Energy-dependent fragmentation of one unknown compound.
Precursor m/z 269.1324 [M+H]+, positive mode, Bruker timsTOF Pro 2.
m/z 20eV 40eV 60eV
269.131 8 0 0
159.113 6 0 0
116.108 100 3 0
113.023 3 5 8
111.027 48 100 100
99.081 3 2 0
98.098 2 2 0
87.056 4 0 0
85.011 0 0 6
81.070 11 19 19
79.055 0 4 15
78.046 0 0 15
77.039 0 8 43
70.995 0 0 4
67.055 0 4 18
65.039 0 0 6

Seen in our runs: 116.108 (C6H14NO+) tops the low-energy scan, 111.027 (C6H7S+) tops the high-energy scan.
Elemental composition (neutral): C13H20N2O2S. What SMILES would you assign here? CC(NC(=O)NC1(CO)CCCC1)c1cccs1. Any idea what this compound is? 3-[1-(hydroxymethyl)cyclopentyl]-1-[1-(thiophen-2-yl)ethyl]urea.
